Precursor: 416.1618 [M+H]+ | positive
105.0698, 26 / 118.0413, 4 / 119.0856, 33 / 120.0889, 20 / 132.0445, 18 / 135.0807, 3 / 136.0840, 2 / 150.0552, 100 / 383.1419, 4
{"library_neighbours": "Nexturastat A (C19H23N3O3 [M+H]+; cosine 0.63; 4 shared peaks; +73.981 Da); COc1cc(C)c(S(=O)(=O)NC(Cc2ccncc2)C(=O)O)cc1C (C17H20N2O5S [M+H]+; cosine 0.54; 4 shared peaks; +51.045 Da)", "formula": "C24H21N3O4", "precursor_ion": "C24H22N3O4+", "smiles": "O=C(NO)c1ccc(Cn2c(=O)n(CCc3ccccc3)c(=O)c3ccccc32)cc1", "instrument": "Orbitrap ID-X", "collision_energy": "30% (normalized)"}
